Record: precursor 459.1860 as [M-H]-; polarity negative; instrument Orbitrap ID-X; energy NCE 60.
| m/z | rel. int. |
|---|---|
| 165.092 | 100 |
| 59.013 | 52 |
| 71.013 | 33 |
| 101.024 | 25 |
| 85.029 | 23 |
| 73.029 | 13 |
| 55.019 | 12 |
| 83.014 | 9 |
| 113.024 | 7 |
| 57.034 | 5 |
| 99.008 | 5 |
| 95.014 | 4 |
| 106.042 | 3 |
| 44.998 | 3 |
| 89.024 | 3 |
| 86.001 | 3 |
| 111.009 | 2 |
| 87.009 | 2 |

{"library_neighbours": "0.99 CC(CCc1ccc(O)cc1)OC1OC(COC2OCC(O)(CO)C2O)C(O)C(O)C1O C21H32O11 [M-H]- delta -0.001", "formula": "C21H32O11", "precursor_ion": "C21H31O11-", "class": "Fatty acyl glycosides", "smiles": "CC(CCc1ccc(O)cc1)OC1OC(COC2OC(CO)C(O)C2O)C(O)C(O)C1O", "name": "6''-Arabinosylrhododendrin", "main_family": "Betulaceae"}
